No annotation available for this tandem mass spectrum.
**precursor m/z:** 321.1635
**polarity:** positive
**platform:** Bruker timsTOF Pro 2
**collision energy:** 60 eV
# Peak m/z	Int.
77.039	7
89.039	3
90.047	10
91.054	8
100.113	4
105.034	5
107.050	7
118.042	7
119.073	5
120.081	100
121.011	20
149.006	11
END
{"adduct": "[M+H]+", "formula": "C17H24N2O2S", "groups": "amide, thioether, benzene ring, piperidine", "smiles": "CNC(=O)c1ccc(CSCC(=O)N2CCC(C)CC2)cc1", "name": "N-methyl-4-({[2-(4-methylpiperidin-1-yl)-2-oxoethyl]sulfanyl}methyl)benzamide"}
